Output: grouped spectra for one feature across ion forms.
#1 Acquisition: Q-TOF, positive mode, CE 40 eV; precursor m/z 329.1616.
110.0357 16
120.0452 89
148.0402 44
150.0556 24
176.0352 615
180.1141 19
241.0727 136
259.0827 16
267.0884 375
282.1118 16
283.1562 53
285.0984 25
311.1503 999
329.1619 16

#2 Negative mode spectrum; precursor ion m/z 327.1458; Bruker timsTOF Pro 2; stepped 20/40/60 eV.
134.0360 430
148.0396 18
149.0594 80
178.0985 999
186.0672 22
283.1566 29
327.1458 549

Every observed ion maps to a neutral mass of 328.1543 from 329.1616 as [M+H]+, 328.1531 from 327.1458 as [M-H]-.
- Deduce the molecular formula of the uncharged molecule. C17H20N4O3
- Which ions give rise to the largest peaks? from the [M-H]- precursor, 178.0985 C9H12N3O-
- Annotated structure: CCC(CC)c1cc(NC(=O)c2cccc3c2oc(=O)n3C)[nH]n1
- Chemical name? 3-methyl-2-oxo-N-[3-(pentan-3-yl)-1H-pyrazol-5-yl]-2,3-dihydro-1,3-benzoxazole-7-carboxamide
